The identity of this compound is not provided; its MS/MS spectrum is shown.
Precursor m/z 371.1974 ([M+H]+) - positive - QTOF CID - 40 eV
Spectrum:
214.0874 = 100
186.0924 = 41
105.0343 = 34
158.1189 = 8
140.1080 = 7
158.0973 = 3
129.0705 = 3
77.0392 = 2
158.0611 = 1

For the [M+H]+ case the neutral comes to 371.1974 - 1.0073 = 370.1901 Da.
There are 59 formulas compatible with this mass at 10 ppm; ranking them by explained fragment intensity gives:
C21H26N2O4 +2.3 ppm, 100%
C11H24F2N8O4 +3.4 ppm, 78%
C12H28FN6O4P +2.0 ppm, 58%
C12H31N6O3PS -4.0 ppm, 57%
Looks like C21H26N2O4 is the answer: fragments fit, +2.3 ppm, RDBE 10.
The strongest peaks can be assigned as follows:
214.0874 C13H12NO2+, loss of C8H15NO2
186.0924 C12H12NO+, loss of C9H15NO3
158.1189 C8H16NO2+, loss of C13H11NO2
158.0973 C11H12N+, loss of C10H15NO4
140.1080 C8H14NO+, loss of C13H13NO3
105.0343 C7H5O+, loss of C14H22N2O3
Which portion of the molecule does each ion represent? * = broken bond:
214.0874 *C(=O)CCCc1ncc(-c2ccccc2)o1
186.0924 *CCCc1ncc(-c2ccccc2)o1
158.1189 *N1CCCCC1CCC(=O)O
This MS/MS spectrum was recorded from O=C(O)CCC1CCCCN1C(=O)CCCc1ncc(-c2ccccc2)o1, which has the formula C21H26N2O4.
